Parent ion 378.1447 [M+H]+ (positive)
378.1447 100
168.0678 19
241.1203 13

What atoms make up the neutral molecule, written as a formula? C21H19N3O4
Annotated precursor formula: C21H20N3O4+
Determine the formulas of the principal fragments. 168.0678 C11H8N2+
Which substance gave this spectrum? N-([2,4'-bipyridin]-3-ylmethyl)-2-(benzo[d][1,3]dioxol-5-yloxy)propanamide
Write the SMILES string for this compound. CC(Oc1ccc2c(c1)OCO2)C(=O)NCc1cccnc1-c1ccncc1
Instrument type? Orbitrap ID-X
CE: NCE 20
